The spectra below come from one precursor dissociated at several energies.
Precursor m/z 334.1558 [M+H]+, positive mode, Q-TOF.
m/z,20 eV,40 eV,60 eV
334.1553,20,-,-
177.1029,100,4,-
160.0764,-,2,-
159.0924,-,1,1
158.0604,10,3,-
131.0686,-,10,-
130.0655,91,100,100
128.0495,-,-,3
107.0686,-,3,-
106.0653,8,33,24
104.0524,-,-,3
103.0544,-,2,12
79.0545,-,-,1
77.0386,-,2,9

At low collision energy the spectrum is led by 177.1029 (C10H13N2O+); at high energy, 130.0655 (C9H8N+) takes over.
Formula	C20H19N3O2
Smiles	O=C(Cc1c[nH]c2ccccc12)NC1CCN(c2ccccc2)C1=O
Name	2-(1H-indol-3-yl)-N-(2-oxo-1-phenylpyrrolidin-3-yl)acetamide
